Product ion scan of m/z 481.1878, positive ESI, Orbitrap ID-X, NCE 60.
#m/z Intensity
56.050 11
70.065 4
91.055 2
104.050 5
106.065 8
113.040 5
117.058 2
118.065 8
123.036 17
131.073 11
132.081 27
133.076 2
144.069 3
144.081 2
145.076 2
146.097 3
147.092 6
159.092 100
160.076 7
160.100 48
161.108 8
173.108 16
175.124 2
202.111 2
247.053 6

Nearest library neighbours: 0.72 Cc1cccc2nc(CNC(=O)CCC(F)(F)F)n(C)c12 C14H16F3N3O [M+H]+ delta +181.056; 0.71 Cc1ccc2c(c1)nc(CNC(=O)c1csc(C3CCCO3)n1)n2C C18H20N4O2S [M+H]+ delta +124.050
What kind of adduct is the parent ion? [M+H]+
Identify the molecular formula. C25H25FN4O5
Which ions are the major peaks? 160.100 C10H12N2+; 132.081 C9H10N+; 56.050 C3H6N+
Which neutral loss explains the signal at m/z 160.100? C15H14FN2O5
What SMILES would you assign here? C(=O)(COc1cc(=O)n(-c2ccc(F)cc2)nc1C(=O)OCC)N1CCN(c2ccccc2)CC1
